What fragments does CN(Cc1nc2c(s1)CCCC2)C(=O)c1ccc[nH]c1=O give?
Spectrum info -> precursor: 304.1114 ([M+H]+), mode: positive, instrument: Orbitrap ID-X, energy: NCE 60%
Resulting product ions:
[67.0539,7 / 91.0539,4 / 94.0648,5 / 111.0261,18 / 112.0339,5 / 118.0649,4 / 119.0727,5 / 152.0527,100]
